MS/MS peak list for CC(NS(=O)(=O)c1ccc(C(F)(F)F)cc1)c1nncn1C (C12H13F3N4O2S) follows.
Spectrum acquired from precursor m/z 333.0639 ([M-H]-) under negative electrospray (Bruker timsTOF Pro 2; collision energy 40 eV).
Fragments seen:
large (>30%): 145.0274 / 159.0427 / 208.9887 / 250.0161 | medium (5-30%): 161.0221 / 166.0463 / 186.0520 / 333.0661 | small (<5%): 146.0420
Collision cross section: 167.6
